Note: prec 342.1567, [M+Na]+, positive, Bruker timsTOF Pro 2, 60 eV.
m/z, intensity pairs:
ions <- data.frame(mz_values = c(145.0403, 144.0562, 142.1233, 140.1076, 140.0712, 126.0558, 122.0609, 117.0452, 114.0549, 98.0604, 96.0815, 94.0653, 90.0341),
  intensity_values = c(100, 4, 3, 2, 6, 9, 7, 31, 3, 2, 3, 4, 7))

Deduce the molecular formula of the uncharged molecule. C20H21N3O. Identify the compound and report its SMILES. N#CC1(c2ccccc2)CC(NC2CCOC2c2cccnc2)C1.
